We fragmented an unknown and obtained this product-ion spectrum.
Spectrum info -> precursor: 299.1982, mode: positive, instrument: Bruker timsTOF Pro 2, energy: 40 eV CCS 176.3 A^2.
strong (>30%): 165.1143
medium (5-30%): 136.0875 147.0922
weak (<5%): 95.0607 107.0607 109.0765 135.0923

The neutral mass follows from [M+H]+ as 299.1982 - 1.0073 = 298.1909 Da.
Candidates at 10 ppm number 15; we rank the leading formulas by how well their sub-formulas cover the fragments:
C16H22N6 +1.1 ppm, 100%
C13H23FN6O -2.7 ppm, 100%
C15H27ClN4 -5.0 ppm, 95%
C15H26N2O4 +5.6 ppm, 7%
C18H25F3 +0.3 ppm, 0%
Fragment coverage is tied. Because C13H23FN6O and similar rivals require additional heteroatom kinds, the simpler C16H22N6 is chosen (+1.1 ppm; RDBE 9).
Consistent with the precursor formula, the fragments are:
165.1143 C8H13N4+, loss of C8H10N2
147.0922 C9H11N2+, loss of C7H12N4
136.0875 C7H10N3+, loss of C9H13N3
Candidate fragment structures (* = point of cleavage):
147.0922 *CCc1c(C*)ncn1C1CC1
136.0875 *c1nc(C)cc(N(C)C)n1
The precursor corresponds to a C16H22N6 species with structure Cc1cc(N(C)C)nc(N2CCc3c(ncn3C3CC3)C2)n1.
